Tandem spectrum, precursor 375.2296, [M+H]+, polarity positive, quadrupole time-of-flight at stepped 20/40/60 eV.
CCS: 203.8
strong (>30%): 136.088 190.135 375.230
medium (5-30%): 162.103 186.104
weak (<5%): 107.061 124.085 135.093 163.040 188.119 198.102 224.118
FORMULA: C22H26N6
PRECURSOR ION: C22H27N6+
FRAGMENTS: 190.135 C11H16N3+; 186.104 C11H12N3+; 162.103 C9H12N3+; 136.088 C7H10N3+; 107.061 C6H7N2+
SMILES: c1(NC2CCN(c3cc(CC)ncn3)CC2)ccnc(Cc2ccccc2)n1
